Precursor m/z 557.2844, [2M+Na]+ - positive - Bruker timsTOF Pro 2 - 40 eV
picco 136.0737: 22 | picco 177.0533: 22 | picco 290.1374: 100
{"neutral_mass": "267.1471", "formula": "C14H21NO4", "groups": "carboxylic acid; amide; furan", "smiles": "CCc1cc(C)c(C(=O)N(CC)CC(C)C(=O)O)o1"}
